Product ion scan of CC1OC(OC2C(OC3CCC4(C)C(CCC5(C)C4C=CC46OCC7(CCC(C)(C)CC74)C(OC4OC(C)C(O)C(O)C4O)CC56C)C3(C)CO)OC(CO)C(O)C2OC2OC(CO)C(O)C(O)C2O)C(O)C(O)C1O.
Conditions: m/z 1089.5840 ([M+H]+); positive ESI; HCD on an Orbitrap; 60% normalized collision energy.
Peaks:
* 71.0489 -> 59 [C4H7O+]
* 75.0438 -> 14 [C3H7O2+]
* 79.0544 -> 9
* 83.0489 -> 34 [C5H7O+]
* 85.0281 -> 100 [C4H5O2+]
* 91.0538 -> 9
* 95.0856 -> 12
* 97.0280 -> 12 [C5H5O2+]
* 105.0699 -> 15
* 107.0852 -> 11
* 111.0439 -> 14 [C6H7O2+]
* 119.0854 -> 12
* 121.1010 -> 10
* 131.0855 -> 11
* 145.1008 -> 16
* 157.1008 -> 11
* 159.1166 -> 11
* 171.1168 -> 14
* 173.1330 -> 13
* 187.1482 -> 13
